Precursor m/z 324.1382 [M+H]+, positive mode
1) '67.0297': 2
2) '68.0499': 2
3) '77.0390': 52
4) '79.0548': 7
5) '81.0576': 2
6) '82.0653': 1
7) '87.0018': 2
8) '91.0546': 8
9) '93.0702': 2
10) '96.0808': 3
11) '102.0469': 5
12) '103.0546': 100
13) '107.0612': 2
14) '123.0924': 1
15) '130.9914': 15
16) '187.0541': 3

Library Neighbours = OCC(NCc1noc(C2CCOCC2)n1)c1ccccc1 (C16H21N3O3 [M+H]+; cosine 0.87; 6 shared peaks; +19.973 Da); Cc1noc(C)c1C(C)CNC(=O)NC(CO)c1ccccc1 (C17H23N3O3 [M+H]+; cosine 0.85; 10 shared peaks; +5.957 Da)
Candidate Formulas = C15H21N3O3S (+1.7 ppm), C18H17F4N (+3.7 ppm), C20H18FNO2 (-3.8 ppm), C10H21F4N3O2S (+5.8 ppm), C7H17F4N7O3 (-6.1 ppm); 41 CHNOPSFCl formulas within 10 ppm
Formula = C15H21N3O3S
Fragments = 130.9914 C3H3N2O2S+, 103.0546 C8H7+, 91.0546 C7H7+, 79.0548 C6H7+, 77.0390 C6H5+
Smiles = CC(C)Cn1cnc(S(=O)(=O)NC(CO)c2ccccc2)c1
Instrument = Bruker timsTOF Pro 2
Collision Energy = 60 eV
Ccs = 178.6
